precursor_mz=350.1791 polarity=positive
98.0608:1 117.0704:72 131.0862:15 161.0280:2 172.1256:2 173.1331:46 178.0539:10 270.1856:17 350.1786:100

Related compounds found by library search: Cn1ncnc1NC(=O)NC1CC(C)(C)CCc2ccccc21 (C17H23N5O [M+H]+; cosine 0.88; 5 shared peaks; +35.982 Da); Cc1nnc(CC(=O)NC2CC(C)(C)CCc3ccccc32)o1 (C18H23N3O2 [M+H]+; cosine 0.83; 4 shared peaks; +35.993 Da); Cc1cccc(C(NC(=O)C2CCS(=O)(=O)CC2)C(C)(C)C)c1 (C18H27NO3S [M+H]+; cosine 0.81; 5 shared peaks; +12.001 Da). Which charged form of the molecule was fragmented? [M+H]+. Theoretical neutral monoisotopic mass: 349.1712. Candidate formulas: C13H26F3NO6 (+1.7 ppm), C19H27NO3S (+1.9 ppm), C11H23N7O6 (+2.4 ppm), C16H25F2NO5 (+5.0 ppm); 39 CHNOPSFCl formulas within 10 ppm. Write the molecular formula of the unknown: C19H27NO3S. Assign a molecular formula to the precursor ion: C19H28NO3S+. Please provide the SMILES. CC(C)C1CC(CNC(=O)C2(S(C)(=O)=O)CCC2)c2ccccc21. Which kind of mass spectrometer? Bruker timsTOF Pro 2. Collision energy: 20 eV. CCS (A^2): 177.8.
